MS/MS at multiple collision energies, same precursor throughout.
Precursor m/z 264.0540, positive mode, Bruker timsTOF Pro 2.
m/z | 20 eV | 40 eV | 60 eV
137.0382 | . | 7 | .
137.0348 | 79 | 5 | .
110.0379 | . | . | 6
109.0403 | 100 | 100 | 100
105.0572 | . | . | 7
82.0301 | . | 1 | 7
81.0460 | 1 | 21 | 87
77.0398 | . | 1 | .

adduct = [M+H]+
formula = C12H10ClN3O2
name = N-(3-chlorophenyl)-2-(6-oxo-1,6-dihydropyridazin-1-yl)acetamide
smiles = O=C(Cn1ncccc1=O)Nc1cccc(Cl)c1
